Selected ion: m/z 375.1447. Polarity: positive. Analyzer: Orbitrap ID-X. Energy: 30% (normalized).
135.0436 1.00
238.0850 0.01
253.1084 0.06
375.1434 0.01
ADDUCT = [M+H]+
CANDIDATE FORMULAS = C21H18N4O3 (-1.2 ppm), C12H20FN8O3P (-1.5 ppm), C10H23FN6O6S (-2.6 ppm), C16H27ClF3O2P (-4.0 ppm), C12H26N2O9S (+4.1 ppm); 53 CHNOPSFCl formulas within 5 ppm
FORMULA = C21H18N4O3
FRAGMENTS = 253.1084 C14H13N4O+; 135.0436 C8H7O2+
DIAGNOSTIC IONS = 135.0436 = methylenedioxybenzyl or methoxybenzoyl
RDBE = 15
SMILES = Cc1ccc(-c2ccc3nn(Cc4ccc5c(c4)OCO5)c(=O)n3n2)cc1C
